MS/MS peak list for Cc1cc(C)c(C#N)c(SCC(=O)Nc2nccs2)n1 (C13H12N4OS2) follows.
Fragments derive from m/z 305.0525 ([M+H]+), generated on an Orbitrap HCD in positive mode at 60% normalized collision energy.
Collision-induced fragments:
177.0483 (999), 149.0711 (131), 205.0433 (94), 101.0169 (91), 133.0762 (85), 131.0605 (61), 150.0374 (54), 104.0496 (35)
